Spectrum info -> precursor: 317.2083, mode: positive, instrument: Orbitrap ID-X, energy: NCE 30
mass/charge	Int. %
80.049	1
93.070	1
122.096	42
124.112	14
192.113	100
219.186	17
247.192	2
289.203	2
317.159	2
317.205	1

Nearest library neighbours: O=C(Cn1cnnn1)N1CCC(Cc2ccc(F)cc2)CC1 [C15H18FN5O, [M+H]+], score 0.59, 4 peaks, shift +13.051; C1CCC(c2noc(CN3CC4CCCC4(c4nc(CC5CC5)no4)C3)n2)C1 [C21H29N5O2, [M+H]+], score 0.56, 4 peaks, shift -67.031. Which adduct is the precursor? [M+H]+. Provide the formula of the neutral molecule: C16H24N6O. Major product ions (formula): 192.113 C10H14N3O+; 124.112 C8H14N+; 122.096 C8H12N+. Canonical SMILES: CC(C)(C)c1cn(C2CC3CCC(C2)N3Cc2nnco2)nn1.
